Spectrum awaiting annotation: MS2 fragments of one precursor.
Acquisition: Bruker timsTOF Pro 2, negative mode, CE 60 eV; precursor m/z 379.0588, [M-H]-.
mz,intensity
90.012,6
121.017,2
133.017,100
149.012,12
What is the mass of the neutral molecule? 380.0654. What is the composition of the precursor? C14H14F3N2O5S-. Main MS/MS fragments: 133.017 C7H3NO2-. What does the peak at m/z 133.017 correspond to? C7H3NO2-. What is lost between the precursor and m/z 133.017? C7H11F3NO3S. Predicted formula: C14H15F3N2O5S. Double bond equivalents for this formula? 7. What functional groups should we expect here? sulfonamide, benzene ring, piperidine, trifluoromethyl. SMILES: O=c1[nH]c2ccc(S(=O)(=O)N3CCCC(OCC(F)(F)F)C3)cc2o1. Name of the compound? 6-{[3-(2,2,2-trifluoroethoxy)piperidin-1-yl]sulfonyl}-2,3-dihydro-1,3-benzoxazol-2-one.
